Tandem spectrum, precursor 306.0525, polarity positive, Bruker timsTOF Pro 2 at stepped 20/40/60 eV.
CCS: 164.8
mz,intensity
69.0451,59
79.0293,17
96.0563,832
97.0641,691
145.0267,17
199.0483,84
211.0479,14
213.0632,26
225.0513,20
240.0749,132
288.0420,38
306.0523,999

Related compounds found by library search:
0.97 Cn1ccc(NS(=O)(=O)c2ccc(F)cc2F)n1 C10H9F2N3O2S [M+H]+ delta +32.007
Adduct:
[M+H]+
Write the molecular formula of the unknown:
C11H10F3N3O2S
Label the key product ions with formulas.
288.0420 C11H9F3N3OS+; 69.0451 C3H5N2+
Structure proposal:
Cn1ccc(NS(=O)(=O)c2ccc(C(F)(F)F)cc2)n1
Which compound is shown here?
N-(1-methyl-1H-pyrazol-3-yl)-4-(trifluoromethyl)benzene-1-sulfonamide
